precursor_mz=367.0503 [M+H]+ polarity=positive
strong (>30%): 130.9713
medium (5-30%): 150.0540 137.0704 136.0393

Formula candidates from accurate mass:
C16H15ClN2O4S (-3.0 ppm), C15H12FN2O6P (+3.6 ppm), C15H7FN8OS (-4.7 ppm), C13H16ClFN2O5S (-6.1 ppm); 172 CHNOPSFCl formulas within 10 ppm
Which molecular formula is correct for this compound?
C16H15ClN2O4S
Give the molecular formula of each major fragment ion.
150.0540 C8H8NO2+, 136.0393 C7H6NO2+, 130.9713 C5H4ClS+
Best-matching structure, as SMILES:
CN(Cc1ccc(Cl)s1)C(=O)COc1cccc2c1NC(=O)CO2
Which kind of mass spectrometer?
Bruker timsTOF Pro 2
Energy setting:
40 eV
Collision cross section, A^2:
200.6
